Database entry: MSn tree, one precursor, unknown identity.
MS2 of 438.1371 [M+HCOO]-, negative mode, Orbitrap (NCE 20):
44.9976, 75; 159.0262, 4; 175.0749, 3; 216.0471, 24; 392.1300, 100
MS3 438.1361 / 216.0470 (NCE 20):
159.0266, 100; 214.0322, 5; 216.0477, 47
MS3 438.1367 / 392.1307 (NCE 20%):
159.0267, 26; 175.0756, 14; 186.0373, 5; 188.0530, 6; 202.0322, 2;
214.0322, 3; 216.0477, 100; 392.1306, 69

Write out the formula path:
C24H24NO5S-, minus CH2O2 gives C23H22NO3S-
- Empirical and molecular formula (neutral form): C23H23NO3S
- Known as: N-[(1-hydroxy-6-methoxy-1,2,3,4-tetrahydronaphthalen-1-yl)methyl]-4-(thiophen-3-yl)benzamide
- Canonical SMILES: COc1ccc2c(c1)CCCC2(O)CNC(=O)c1ccc(-c2ccsc2)cc1
